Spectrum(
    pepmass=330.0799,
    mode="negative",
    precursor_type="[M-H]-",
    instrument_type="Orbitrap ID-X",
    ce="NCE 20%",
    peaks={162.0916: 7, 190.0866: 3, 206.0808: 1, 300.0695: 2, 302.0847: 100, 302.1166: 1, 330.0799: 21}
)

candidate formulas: C12H15ClF5N3 (-0.9 ppm), C11H20Cl2FN3O3 (+1.8 ppm), C17H17NO4S (-2.0 ppm), C7H19Cl2N9S (+3.2 ppm), C16H15FN3O2P (-4.3 ppm); 36 CHNOPSFCl formulas within 5 ppm
formula: C17H17NO4S
precursor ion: C17H16NO4S-
fragments: 302.0847 C16H16NO3S-; 190.0866 C11H12NO2-; 162.0916 C10H12NO-
smiles: CCC(=O)Nc1cc(C(=O)OCC(=O)c2cccs2)ccc1C
